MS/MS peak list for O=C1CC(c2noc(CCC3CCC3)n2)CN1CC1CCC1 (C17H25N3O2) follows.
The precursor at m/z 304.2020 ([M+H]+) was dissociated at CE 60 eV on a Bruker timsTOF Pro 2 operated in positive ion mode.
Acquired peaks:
    "81.0454","473"
    "84.0200","151"
    "84.0449","665"
    "84.0564","1000"
    "98.0719","549"
    "99.0557","150"
    "109.0401","200"
    "126.0666","664"
Collision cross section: 181.9
